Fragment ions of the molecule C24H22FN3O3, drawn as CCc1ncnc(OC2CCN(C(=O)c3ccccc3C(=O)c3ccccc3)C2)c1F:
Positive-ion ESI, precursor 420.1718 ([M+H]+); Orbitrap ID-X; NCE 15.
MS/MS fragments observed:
143.0614 [12.6%] (C6H8FN2O+), 209.0597 [94.1%] (C14H9O2+), 278.1177 [100.0%] (C18H16NO2+), 420.1717 [33.8%] (C24H23FN3O3+)
